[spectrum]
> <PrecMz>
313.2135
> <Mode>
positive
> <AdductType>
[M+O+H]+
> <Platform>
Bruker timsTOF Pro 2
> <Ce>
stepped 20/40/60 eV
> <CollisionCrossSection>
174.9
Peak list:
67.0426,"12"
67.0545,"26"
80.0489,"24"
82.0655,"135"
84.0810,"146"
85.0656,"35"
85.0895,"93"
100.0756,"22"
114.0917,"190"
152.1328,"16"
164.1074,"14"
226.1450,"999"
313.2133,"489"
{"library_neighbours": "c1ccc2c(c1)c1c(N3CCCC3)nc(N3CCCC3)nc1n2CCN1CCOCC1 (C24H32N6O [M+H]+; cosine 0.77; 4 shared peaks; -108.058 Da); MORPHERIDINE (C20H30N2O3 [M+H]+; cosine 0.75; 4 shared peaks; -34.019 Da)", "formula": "C16H28N2O3", "groups": "amide; methoxy; tertiary amine; pyrrolidine", "smiles": "COC1CC(CN2CCCC2)N(C(=O)C2CCOCC2)C1"}
